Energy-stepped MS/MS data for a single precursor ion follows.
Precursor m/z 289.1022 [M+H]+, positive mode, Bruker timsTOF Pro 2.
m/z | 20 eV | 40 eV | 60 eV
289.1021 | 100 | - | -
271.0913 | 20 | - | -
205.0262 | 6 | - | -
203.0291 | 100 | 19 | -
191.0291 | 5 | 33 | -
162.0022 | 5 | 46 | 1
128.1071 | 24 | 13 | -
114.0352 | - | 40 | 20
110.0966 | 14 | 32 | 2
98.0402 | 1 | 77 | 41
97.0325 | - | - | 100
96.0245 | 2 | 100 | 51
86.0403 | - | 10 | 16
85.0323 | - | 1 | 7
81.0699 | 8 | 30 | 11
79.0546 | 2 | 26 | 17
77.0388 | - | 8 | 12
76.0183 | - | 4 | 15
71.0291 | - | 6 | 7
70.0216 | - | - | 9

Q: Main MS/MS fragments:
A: 271.0913 C12H16FN2O2S+, 203.0291 C7H8FN2O2S+, 191.0291 C6H8FN2O2S+, 162.0022 C5H5FNO2S+, 128.1071 C7H14NO+, 110.0966 C7H12N+, 98.0402 C5H5FN+, 96.0245 C5H3FN+
Q: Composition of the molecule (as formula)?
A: C12H17FN2O3S
Q: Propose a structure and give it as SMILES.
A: CN(CC1(O)CCCC1)S(=O)(=O)c1cncc(F)c1
